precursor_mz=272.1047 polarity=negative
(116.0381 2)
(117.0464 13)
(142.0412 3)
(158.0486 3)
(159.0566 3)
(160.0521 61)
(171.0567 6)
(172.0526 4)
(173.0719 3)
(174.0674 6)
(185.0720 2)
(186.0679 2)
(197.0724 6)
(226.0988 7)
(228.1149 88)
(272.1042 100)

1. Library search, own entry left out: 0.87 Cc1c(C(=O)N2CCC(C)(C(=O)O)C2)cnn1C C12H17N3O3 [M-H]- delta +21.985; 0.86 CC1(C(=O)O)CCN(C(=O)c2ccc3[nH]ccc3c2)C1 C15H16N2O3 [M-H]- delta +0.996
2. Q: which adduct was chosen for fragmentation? [M-H]-
3. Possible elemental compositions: C11H16FN3O4 (-1.9 ppm), C14H15N3O3 (+2.3 ppm), C10H21ClFNO4 (-8.6 ppm), C14H18ClF2N (+8.8 ppm); 24 CHNOPSFCl formulas within 10 ppm
4. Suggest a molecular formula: C14H15N3O3
5. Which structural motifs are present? carboxylic acid, benzene ring, piperidine, pyrimidine
6. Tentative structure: O=C(O)C1CCN(c2nc3ccccc3c(=O)[nH]2)CC1
7. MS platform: Bruker timsTOF Pro 2
8. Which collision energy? 20/40/60 eV combined
9. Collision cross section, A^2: 167.4
